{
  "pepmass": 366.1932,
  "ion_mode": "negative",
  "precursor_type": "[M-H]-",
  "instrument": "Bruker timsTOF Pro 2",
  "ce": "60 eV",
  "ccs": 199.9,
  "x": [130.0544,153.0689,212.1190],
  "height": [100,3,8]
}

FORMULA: C20H25N5O2
SMILES: c1cc2cn[nH]c2cc1CN1CCCCC1c1nnc(C2CCOCC2)o1
